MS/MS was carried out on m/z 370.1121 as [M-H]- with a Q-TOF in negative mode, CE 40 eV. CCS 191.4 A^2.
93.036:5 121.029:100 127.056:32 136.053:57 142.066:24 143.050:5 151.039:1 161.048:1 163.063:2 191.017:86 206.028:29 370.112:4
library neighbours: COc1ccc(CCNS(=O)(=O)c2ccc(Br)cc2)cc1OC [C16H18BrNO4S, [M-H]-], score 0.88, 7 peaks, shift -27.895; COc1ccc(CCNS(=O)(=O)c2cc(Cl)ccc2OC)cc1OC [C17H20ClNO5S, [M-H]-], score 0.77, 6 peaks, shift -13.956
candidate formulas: C20H21NO4S (+0.7 ppm), C21H14FN5O (+3.1 ppm), C13H13F4N9 (-9.8 ppm); 100 CHNOPSFCl formulas within 10 ppm
formula: C20H21NO4S
precursor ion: C20H20NO4S-
fragments: 206.028 C10H8NO2S-; 191.017 C10H7O2S-; 136.053 C8H8O2-; 127.056 C10H7-; 121.029 C7H5O2-; 93.036 C6H5O-
smiles: COc1ccc(CCNS(=O)(=O)c2ccc3ccccc3c2)cc1OC
